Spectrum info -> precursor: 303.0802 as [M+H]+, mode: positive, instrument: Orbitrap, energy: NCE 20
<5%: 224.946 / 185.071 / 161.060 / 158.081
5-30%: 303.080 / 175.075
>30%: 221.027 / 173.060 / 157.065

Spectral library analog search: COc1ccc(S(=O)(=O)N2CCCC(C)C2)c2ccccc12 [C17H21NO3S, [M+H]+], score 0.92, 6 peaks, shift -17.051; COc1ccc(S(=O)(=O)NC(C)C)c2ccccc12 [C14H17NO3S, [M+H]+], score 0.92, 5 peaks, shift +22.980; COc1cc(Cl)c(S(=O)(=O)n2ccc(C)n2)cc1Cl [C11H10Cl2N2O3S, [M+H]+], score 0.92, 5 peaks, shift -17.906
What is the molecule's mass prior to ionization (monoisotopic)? 302.0725
Possible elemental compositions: C10H17F2O6P (-0.5 ppm), C15H14N2O3S (+1.4 ppm), C10H17F3N2OS2 (-1.7 ppm), C13H16F2N2S2 (+2.1 ppm), C10H9F3N6O2 (-3.3 ppm); 32 CHNOPSFCl formulas within 5 ppm
Molecular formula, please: C15H14N2O3S
Assigned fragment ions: 221.027 C11H9O3S+, 157.065 C11H9O+
Determine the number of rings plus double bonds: 10
Please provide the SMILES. COc1ccc(S(=O)(=O)n2cnc(C)c2)c2ccccc12
